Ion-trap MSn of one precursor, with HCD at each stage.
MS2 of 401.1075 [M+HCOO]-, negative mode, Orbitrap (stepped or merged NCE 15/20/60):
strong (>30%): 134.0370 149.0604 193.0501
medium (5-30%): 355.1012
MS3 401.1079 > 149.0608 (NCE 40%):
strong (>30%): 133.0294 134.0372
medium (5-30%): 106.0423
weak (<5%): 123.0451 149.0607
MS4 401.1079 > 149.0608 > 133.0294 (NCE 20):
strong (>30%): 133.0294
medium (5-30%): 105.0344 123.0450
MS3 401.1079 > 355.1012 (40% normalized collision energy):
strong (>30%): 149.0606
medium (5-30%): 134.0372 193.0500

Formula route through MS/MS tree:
C17H21O11- -(C8H12O9)-> C9H9O2- -(CH4)-> C8H5O2-
C17H21O11- -(CH2O2)-> C16H19O9-
Q: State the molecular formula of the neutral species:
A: C16H20O9
Q: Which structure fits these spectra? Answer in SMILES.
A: COc1ccc(C=CC(=O)O)c(OC2OC(CO)C(O)C(O)C2O)c1
